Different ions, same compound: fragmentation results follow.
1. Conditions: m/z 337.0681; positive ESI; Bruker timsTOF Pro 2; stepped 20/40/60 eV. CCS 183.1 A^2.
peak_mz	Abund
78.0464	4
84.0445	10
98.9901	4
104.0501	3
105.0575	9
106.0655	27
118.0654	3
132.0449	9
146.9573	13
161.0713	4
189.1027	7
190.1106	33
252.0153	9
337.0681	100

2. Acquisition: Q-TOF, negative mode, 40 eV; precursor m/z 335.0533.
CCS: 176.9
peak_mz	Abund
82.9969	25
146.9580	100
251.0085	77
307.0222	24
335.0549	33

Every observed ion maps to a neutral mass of 336.0608 from 337.0681 as [M+H]+, 336.0606 from 335.0533 as [M-H]-.
{"formula": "C15H16N2O3S2", "fragments": "from the [M-H]- precursor, 307.0222 C13H11N2O3S2-, 251.0085 C11H9NO2S2-, 146.9580 C4H3O2S2-, 82.9969 C4H3S-", "name": "N-{4-[2-(azetidin-1-yl)-2-oxoethyl]phenyl}thiophene-2-sulfonamide", "smiles": "O=C(Cc1ccc(NS(=O)(=O)c2cccs2)cc1)N1CCC1"}
